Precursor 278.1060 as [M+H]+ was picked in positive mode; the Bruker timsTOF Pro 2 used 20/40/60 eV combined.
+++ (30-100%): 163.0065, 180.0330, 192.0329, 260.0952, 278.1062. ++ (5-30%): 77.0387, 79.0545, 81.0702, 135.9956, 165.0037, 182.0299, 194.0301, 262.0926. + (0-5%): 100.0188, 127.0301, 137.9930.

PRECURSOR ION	C14H17ClN3O+
FRAGMENTS	260.0952 C14H15ClN3+, 192.0329 C9H7ClN3+, 180.0330 C8H7ClN3+, 163.0065 C8H4ClN2+, 81.0702 C6H9+
FORMULA	C14H16ClN3O
RDBE	8
SMILES	OC1CCCC1CNc1ccc2cc(Cl)cnc2n1
